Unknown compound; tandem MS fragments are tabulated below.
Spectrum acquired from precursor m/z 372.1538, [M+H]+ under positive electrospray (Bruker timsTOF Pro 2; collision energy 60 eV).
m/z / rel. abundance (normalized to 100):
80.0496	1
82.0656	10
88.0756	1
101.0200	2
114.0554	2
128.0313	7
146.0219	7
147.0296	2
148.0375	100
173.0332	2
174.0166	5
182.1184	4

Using [M+H]+, the arithmetic 372.1538 - 1.0073 gives 371.1465 Da for M.
Accurate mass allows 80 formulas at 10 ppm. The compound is C17H20F3N3O3 (+2.3 ppm, 8 rings plus double bonds).
Can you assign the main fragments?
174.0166 C7H3F3NO+, loss of C10H18N2O2
148.0375 C6H5F3N+, loss of C11H16N2O3
146.0219 C6H3F3N+, loss of C11H18N2O3
82.0656 C5H8N+, loss of C12H13F3N2O3
These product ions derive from O=C(c1ccncc1C(F)(F)F)N1CCC(C(=O)N2CCOCC2)CC1, molecular formula C17H20F3N3O3.
Remember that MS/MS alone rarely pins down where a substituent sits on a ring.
